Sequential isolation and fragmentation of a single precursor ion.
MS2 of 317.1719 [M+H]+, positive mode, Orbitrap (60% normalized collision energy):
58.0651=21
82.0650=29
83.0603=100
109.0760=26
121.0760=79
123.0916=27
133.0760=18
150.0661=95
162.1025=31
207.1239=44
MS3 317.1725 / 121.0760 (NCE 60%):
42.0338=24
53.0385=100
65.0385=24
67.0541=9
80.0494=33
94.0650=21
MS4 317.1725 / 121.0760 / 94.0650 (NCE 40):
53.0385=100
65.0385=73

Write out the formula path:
C15H21N6O2+, minus C8H12N4O2 gives C7H9N2+, minus CHN gives C6H8N+
Predicted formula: C15H20N6O2. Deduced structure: CN1CC(NC(=O)c2nc(C3CC3)no2)C(c2cncn2C)C1.
